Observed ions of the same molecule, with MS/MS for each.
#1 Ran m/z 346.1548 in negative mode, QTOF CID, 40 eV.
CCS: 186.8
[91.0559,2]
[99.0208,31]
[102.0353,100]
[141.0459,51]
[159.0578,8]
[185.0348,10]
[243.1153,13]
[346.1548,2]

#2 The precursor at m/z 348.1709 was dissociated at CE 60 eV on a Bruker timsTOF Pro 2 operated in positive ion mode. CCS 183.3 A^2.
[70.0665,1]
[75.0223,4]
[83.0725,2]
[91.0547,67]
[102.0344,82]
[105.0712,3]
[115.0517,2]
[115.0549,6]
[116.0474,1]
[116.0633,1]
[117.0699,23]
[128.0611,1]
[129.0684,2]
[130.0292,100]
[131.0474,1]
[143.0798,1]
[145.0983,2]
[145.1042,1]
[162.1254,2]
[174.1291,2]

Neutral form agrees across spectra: 347.1621 from 346.1548 as [M-H]-, 347.1636 from 348.1709 as [M+H]+.
{"formula": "C21H21N3O2", "fragments": "from the [M+H]+ precursor, 130.0292 C8H4NO+; 117.0699 C9H9+; 115.0549 C9H7+; 102.0344 C7H4N+; 91.0547 C7H7+", "smiles": "N#Cc1ccc(C(=O)NCC(=O)N2CCCC2Cc2ccccc2)cc1"}
